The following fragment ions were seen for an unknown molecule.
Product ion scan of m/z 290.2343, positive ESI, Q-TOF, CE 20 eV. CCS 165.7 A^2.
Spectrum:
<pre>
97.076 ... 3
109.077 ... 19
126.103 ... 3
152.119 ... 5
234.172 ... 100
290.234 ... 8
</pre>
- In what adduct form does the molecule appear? [M+H]+
- Exact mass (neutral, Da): 289.2266
- Which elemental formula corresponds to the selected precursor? C16H28N5+
- Peak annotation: 234.172 C12H20N5+; 152.119 C8H14N3+; 109.077 C6H9N2+
- Annotate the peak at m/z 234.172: C12H20N5+
- Identify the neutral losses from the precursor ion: C4H8 (butene) to 234.172
- Which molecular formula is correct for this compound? C16H27N5
- Rings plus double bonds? 6
- Substructure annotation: secondary amine; pyrazole
- What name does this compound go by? [1-(1-tert-butyl-3-methyl-1H-pyrazol-4-yl)ethyl][(1-ethyl-1H-pyrazol-5-yl)methyl]amine
- SMILES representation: CCn1nccc1CNC(C)c1cn(C(C)(C)C)nc1C
